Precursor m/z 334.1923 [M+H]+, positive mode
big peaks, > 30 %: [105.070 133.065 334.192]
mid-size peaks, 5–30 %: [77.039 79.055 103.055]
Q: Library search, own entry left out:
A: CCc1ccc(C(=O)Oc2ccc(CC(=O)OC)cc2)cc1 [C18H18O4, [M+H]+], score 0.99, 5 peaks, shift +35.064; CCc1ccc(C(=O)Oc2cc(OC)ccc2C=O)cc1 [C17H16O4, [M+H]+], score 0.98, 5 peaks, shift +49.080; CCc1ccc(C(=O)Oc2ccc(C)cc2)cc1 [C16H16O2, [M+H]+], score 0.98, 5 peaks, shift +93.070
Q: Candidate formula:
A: C21H23N3O
Q: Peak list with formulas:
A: 133.065 C9H9O+, 105.070 C8H9+, 103.055 C8H7+, 77.039 C6H5+
Q: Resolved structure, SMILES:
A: Cc1ccc(C(=O)N2CCC(c3nc4ccccc4[nH]3)CC2)c(C)c1
Q: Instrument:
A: Bruker timsTOF Pro 2
Q: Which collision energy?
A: stepped 20/40/60 eV
Q: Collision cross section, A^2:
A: 181.2
